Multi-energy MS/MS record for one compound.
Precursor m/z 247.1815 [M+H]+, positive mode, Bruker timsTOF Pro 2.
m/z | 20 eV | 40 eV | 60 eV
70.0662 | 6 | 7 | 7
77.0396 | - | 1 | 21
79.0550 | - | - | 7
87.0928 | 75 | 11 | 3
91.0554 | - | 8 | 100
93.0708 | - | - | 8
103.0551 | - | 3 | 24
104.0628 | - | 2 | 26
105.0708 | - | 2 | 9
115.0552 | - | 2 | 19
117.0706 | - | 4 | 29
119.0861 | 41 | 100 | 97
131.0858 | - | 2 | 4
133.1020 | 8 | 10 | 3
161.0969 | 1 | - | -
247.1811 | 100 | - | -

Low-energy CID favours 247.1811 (C15H23N2O+), whereas high-energy CID favours 91.0554 (C7H7+).
Q: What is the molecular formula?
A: C15H22N2O
Q: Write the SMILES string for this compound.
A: Cc1ccc(CCC(=O)N2CCC(N)C2)c(C)c1
